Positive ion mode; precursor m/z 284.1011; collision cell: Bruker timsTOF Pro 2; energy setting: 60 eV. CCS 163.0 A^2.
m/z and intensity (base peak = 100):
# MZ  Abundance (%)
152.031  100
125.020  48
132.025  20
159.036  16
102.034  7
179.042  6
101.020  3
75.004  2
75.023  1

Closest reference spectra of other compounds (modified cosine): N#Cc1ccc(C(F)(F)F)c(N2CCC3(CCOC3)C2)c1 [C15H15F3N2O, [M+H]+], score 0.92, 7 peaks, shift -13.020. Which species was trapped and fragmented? [M+H]+. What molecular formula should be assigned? C13H12F3N3O. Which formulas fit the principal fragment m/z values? 125.020 C7H3F2+, 102.034 C7H4N+. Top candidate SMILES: C(Nc1ccc(C(F)(F)F)c(C#N)c1)C(=O)NCC=C. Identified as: 2-{[3-cyano-4-(trifluoromethyl)phenyl]amino}-N-(prop-2-en-1-yl)acetamide.
